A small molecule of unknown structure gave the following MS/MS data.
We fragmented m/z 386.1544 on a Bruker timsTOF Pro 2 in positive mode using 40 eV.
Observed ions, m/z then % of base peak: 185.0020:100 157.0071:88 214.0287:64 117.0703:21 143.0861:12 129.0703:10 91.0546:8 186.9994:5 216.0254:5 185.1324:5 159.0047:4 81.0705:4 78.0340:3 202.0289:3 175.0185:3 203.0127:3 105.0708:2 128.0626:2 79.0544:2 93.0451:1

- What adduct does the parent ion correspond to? [M+H]+
- Elemental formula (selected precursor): C20H24N3O3S+
- What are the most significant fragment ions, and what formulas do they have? 185.0020 C6H5N2O3S+; 157.0071 C5H5N2O2S+; 143.0861 C11H11+; 129.0703 C10H9+; 117.0703 C9H9+
- Deduce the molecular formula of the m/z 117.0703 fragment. C9H9+
- Based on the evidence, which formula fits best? C20H23N3O3S
- Functional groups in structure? amide; sulfonamide; benzene ring; pyridine
- Can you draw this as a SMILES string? NS(=O)(=O)c1ccc(C(=O)N2CC3(CCCCC3)C2c2ccccc2)nc1
